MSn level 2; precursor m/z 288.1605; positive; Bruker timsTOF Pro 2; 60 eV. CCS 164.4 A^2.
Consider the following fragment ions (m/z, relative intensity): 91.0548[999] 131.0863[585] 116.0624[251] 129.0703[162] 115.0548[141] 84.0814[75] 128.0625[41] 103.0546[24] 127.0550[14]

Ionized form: [M+H]+
Elemental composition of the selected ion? C17H22NO3+
Fragmentation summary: 131.0863 C10H11+, 129.0703 C10H9+, 128.0625 C10H8+, 116.0624 C9H8+, 115.0548 C9H7+, 91.0548 C7H7+, 84.0814 C5H10N+
What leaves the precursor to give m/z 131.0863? C7H11NO3
Molecular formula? C17H21NO3
What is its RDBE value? 8
Functional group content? carboxylic acid; amide; benzene ring; pyrrolidine
SMILES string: CC1(C(=O)O)CCN(C(=O)C2CCCc3ccccc32)C1
